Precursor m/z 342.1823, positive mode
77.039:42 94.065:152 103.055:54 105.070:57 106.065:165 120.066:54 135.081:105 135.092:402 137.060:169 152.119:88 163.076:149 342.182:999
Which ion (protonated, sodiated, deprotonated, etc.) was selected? [M+H]+. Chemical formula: C19H23N3O3. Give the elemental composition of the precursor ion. C19H24N3O3+. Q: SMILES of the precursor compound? COc1ccc2c(c1)OCC(C(=O)NCc1cccc(N(C)C)n1)C2. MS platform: Bruker timsTOF Pro 2. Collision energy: 20/40/60 eV combined. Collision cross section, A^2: 175.1.
